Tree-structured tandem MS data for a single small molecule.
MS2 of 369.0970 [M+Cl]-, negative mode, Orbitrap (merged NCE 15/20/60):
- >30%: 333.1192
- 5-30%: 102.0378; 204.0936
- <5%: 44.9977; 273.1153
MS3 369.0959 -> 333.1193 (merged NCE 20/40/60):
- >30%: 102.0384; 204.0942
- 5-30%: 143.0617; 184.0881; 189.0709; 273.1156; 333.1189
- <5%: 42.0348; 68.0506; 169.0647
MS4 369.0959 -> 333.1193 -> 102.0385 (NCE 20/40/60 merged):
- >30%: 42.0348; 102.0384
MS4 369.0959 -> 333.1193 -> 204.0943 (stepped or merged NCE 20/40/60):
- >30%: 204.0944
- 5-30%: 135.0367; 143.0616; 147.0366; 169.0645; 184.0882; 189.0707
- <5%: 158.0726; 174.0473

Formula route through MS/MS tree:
C16H19ClFN4OS- -(ClH)-> C16H18FN4OS- -(C12H10FN3O)-> C4H8NS-
C16H19ClFN4OS- -(ClH)-> C16H18FN4OS- -(C5H7NOS)-> C11H11FN3-
- Which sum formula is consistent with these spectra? C16H19FN4OS
- Enter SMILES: Cc1cc(C)n(-c2ccc(NC(=O)N3CCSCC3)cc2F)n1
